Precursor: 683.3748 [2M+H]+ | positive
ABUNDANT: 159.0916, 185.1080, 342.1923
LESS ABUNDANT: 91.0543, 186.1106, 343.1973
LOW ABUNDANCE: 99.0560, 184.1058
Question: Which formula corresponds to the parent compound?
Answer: C18H23N5O2
Question: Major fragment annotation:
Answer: 342.1923 C18H24N5O2+; 185.1080 C12H13N2+; 159.0916 C10H11N2+
Question: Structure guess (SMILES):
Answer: CC(NC(=O)N1CCNC(=O)CC1)c1cnn(Cc2ccccc2)c1
Question: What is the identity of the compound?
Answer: N-[1-(1-benzyl-1H-pyrazol-4-yl)ethyl]-5-oxo-1,4-diazepane-1-carboxamide
Question: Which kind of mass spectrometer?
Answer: Bruker timsTOF Pro 2
Question: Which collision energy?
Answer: stepped 20/40/60 eV
Question: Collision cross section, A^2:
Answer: 247.8
